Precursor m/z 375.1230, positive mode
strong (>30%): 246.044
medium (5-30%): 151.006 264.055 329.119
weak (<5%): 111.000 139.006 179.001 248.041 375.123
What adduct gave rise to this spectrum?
[M+H]+
MolecularFormula:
C18H19ClN4O3
Determine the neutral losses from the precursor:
CH2O2 (formic acid (or H2O + CO)) to 329.119
What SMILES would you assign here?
CC1(C(=O)O)CCN(C(=O)c2nc(C3CC3)n(-c3ccccc3Cl)n2)C1
Which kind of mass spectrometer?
Bruker timsTOF Pro 2
CE:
40 eV
Collision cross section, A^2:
189.4
